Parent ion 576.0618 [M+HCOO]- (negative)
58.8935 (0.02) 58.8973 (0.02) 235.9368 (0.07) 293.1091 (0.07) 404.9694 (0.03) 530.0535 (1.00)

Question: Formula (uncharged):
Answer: C21H21F3IN3O2
Question: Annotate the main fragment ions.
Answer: 530.0535 C21H20F3IN3O2-; 235.9368 C6H4FIN-
Question: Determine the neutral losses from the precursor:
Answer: CH2O2 (formic acid from the adduct) to 530.0535
Question: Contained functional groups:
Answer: amide; alcohol; secondary amine; aniline nitrogen; benzene ring; piperidine; aryl fluoride
Question: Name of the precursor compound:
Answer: Cobimetinib
Question: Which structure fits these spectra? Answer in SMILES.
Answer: O=C(c1ccc(F)c(F)c1Nc1ccc(I)cc1F)N1CC(O)(C2CCCCN2)C1
Question: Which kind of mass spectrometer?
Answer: Orbitrap ID-X
Question: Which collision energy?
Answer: 15% (normalized)
